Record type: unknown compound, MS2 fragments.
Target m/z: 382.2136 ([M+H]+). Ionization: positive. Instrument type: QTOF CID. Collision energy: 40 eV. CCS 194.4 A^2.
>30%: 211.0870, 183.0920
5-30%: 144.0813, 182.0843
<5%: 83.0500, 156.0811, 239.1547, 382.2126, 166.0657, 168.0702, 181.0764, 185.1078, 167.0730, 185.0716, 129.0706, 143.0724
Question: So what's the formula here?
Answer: C22H27N3O3
Question: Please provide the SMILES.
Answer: C1(C)(C)CN(C(=O)c2cnn(-c3ccccc3)c2C2CC2)CC2(CCOC2)O1
